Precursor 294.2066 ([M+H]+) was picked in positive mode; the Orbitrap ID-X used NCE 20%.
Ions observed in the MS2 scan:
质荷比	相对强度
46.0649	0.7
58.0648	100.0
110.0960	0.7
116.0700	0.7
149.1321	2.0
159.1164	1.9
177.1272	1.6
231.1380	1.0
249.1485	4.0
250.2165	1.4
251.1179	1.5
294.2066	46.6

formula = C17H27NO3
precursor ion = C17H28NO3+
fragments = 249.1485 C15H21O3+; 58.0648 C3H8N+
name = DMAPT
smiles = CC1=CCCC2(C)OC2C2OC(=O)C(CN(C)C)C2CC1
